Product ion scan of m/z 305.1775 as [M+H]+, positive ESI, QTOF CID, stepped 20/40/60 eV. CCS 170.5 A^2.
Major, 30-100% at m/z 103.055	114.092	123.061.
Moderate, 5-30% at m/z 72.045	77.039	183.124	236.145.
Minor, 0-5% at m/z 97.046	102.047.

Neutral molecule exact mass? 304.1699. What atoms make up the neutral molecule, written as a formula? C16H21FN4O. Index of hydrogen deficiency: 8. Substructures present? amide, benzene ring, aryl fluoride. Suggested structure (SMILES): CCN(C(=O)CCCn1cncn1)C(C)c1ccc(F)cc1.
